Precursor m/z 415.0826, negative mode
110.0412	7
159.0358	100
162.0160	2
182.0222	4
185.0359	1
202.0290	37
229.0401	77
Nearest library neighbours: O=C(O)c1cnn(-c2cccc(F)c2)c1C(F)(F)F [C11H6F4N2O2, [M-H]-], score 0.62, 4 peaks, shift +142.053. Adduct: [M-H]-. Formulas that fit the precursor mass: C20H12F4N4O2 (+0.6 ppm), C10H19ClFN8O5P (+2.4 ppm), C12H22ClN4O8P (+8.4 ppm), C23H16F4OS (+9.8 ppm); 262 CHNOPSFCl formulas within 10 ppm. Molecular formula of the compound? C20H12F4N4O2. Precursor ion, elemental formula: C20H11F4N4O2-. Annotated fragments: 159.0358 C9H4FN2-. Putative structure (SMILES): O=C(Nc1ccc(-c2cnco2)cc1)c1cnn(-c2ccc(F)cc2)c1C(F)(F)F. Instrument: Bruker timsTOF Pro 2. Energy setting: 40 eV. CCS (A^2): 196.5.
